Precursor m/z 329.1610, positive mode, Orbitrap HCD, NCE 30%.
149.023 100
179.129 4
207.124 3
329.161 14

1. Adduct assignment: [M+H]+
2. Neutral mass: 328.1535
3. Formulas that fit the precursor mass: C9H22ClFN8O2 (-0.3 ppm), C17H20N4O3 (+0.6 ppm), C14H29FO3S2 (-1.5 ppm), C12H21ClN8O (+3.2 ppm); 22 CHNOPSFCl formulas within 5 ppm
4. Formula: C17H20N4O3
5. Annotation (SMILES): C(=O)(c1ccc2c(c1)OCO2)N1CCC(c2nncn2CC)CC1
